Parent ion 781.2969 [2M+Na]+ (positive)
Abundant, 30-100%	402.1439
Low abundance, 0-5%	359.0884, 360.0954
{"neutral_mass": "379.1532", "formula": "C21H21N3O4", "fragments": "360.0954 C18H15N3NaO4+", "groups": "amide, benzene ring, pyrazole", "smiles": "c1(NC(=O)c2nn(-c3ccccc3)cc2OCCC)ccc2c(c1)OCCO2", "name": "N-(2,3-dihydro-1,4-benzodioxin-6-yl)-1-phenyl-4-propoxy-1H-pyrazole-3-carboxamide", "instrument": "Bruker timsTOF Pro 2", "collision_energy": "60 eV", "ccs": "290.4"}
